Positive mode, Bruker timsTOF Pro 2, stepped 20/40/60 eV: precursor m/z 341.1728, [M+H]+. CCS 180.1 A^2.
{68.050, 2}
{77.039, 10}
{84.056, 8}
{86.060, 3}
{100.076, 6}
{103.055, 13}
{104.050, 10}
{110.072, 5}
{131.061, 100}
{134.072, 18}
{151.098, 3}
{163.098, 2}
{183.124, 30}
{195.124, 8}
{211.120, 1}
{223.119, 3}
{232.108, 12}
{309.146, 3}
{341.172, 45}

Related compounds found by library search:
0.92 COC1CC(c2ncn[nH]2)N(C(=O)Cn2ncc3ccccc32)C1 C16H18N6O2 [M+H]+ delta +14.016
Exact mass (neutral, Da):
340.1648
Candidate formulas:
C17H20N6O2 (+2.2 ppm), C14H24ClF3N4 (+4.0 ppm), C25H21F (+8.2 ppm), C10H25N6O5P (+9.2 ppm); 49 CHNOPSFCl formulas within 10 ppm
What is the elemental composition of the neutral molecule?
C17H20N6O2
Ring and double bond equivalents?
11
Identify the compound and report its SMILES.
COC1CC(c2nc(C)n[nH]2)N(C(=O)Cn2ncc3ccccc32)C1
Compound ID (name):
2-(1H-indazol-1-yl)-1-[(2S,4R)-4-methoxy-2-(3-methyl-1H-1,2,4-triazol-5-yl)pyrrolidin-1-yl]ethan-1-one
